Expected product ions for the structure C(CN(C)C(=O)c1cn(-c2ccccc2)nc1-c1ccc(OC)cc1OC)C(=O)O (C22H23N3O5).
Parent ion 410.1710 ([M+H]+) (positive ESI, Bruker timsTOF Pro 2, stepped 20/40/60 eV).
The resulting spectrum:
410.172=15(C22H24N3O5+) 307.108=100(C18H15N2O3+) 292.085=56 281.129=3(C17H17N2O2+) 279.114=6(C17H15N2O2+) 277.062=5 249.066=22 221.072=7
Ion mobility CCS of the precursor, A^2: 201.4
